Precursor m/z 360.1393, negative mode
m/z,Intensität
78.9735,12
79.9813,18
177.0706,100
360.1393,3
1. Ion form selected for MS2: [M-H]-
2. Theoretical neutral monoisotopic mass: 361.1460
3. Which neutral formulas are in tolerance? C18H23N3O3S (+1.6 ppm), C21H19F4N (+3.4 ppm), C13H30Cl2N3O2P (+3.6 ppm), C15H22ClF2N5O (-4.2 ppm), C15H24F5NOS (-9.1 ppm); 78 CHNOPSFCl formulas within 10 ppm
4. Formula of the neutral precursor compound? C18H23N3O3S
5. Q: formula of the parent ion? C18H22N3O3S-
6. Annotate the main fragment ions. 177.0706 C6H13N2O2S-; 79.9813 H2NO2S-; 78.9735 HNO2S-
7. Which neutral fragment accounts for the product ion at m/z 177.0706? C12H9NO
8. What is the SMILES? C1CC(CS(N)(=O)=O)CCN1C(=O)NCc1ccc2ccccc2c1
9. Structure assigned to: N-[(naphthalen-2-yl)methyl]-4-(sulfamoylmethyl)piperidine-1-carboxamide
10. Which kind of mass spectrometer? Bruker timsTOF Pro 2
11. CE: stepped 20/40/60 eV
12. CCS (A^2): 189.3
